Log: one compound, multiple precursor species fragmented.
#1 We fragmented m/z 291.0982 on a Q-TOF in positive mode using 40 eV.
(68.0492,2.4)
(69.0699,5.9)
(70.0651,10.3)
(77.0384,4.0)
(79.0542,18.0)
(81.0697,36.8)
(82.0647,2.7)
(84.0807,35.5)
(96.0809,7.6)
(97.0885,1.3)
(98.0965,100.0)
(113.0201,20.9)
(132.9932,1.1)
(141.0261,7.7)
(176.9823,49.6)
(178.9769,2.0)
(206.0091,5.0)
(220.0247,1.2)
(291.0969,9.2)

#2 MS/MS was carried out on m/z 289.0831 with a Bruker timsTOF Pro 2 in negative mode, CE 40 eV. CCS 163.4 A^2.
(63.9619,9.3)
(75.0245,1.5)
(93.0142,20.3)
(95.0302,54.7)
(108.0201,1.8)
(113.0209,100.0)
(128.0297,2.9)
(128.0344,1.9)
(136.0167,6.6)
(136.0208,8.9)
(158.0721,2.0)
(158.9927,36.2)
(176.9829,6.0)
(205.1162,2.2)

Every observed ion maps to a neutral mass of 290.0909 from 291.0982 as [M+H]+; 290.0904 from 289.0831 as [M-H]-.
- Composition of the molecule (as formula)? C12H16F2N2O2S
- MS2 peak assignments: from the [M-H]- precursor, 158.9927 C6H4FO2S-; 113.0209 C6H3F2-; 95.0302 C6H4F-; 93.0142 C6H2F-; 63.9619 O2S-
- What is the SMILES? O=S(=O)(NCC1CCCCN1)c1cccc(F)c1F
